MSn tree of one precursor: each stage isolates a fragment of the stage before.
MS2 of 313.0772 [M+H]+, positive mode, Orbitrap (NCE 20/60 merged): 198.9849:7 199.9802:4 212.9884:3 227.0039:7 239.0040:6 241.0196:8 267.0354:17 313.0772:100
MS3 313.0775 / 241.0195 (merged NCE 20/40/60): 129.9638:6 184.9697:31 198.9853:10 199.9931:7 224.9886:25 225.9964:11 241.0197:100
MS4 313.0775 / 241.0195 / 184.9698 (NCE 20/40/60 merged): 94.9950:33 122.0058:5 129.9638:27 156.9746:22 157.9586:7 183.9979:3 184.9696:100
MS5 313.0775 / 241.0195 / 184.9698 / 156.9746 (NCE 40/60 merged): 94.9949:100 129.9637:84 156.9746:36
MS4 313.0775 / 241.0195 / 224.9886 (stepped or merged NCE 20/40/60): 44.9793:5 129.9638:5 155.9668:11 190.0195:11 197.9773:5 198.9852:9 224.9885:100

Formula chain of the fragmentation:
C14H18ClN2O2S+, minus C4H8O gives C10H10ClN2OS+, minus C3H6N gives C7H4ClNOS+, minus CO gives C6H4ClNS+
C14H18ClN2O2S+, minus C4H8O gives C10H10ClN2OS+, minus CH4 gives C9H6ClN2OS+
Formula:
C14H17ClN2O2S
Annotated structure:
C1C(CO)CCCN1c1nc2c(OC)ccc(Cl)c2s1
